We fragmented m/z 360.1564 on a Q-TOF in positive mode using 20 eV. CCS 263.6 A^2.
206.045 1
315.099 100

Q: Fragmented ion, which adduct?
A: [M+H]+
Q: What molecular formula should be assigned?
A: C18H21N3O5
Q: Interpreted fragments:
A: 315.099 C16H15N2O5+
Q: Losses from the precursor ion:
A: C2H7N (dimethylamine or ethylamine) to 315.099
Q: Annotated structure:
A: COc1ccc(C(=O)Nc2cc(OC)c(OC)cc2C(=O)N(C)C)cn1
